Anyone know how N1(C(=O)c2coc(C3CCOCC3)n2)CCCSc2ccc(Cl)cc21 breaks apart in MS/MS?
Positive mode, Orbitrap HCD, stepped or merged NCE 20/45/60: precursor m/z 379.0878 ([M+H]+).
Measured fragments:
67.0540	148	C5H7+
94.0649	256	C6H8N+
96.0806	125	C6H10N+
106.0649	147	C7H8N+
122.0598	150	C7H8NO+
124.0755	120	C7H10NO+
150.0548	266	C8H8NO2+
152.0704	225	C8H10NO2+
162.0549	129	C9H8NO2+
180.0655	130	C9H10NO3+
198.0759	999
379.0874	683	C18H20ClN2O3S+
